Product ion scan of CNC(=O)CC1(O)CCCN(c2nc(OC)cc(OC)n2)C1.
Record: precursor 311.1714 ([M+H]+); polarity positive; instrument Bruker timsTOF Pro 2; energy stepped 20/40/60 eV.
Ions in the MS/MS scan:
Mass RA Ion
311.1718 68 C14H23N4O4+
293.1613 88 C14H21N4O3+
262.1193 12 C13H16N3O3+
238.1192 7 C11H16N3O3+
234.1243 100 C12H16N3O2+
218.0927 6 C11H12N3O2+
168.0771 33 C7H10N3O2+
156.0772 11 C6H10N3O2+
139.0506 16 C6H7N2O2+
138.0917 10 C8H12NO+
100.0397 6 C4H6NO2+
81.0704 4 C6H9+
